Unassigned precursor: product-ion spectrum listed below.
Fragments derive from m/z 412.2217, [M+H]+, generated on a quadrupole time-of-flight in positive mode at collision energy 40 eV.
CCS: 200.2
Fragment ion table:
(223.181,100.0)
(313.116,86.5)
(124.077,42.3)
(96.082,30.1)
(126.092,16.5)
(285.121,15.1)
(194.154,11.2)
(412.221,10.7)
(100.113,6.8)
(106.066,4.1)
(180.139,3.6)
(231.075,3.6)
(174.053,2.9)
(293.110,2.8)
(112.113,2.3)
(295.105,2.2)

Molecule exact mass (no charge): 411.2134. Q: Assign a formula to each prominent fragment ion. 313.116 C15H16F3N2O2+, 285.121 C14H16F3N2O+, 231.075 C10H10F3N2O+, 194.154 C12H20NO+, 180.139 C11H18NO+, 126.092 C7H12NO+, 100.113 C6H14N+, 96.082 C6H10N+. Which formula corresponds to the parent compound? C21H28F3N3O2. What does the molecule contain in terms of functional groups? amide, tertiary amine, benzene ring, piperidine, trifluoromethyl. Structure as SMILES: O=C(CN1CCC(C(=O)N2CCCCCC2)CC1)Nc1ccccc1C(F)(F)F.
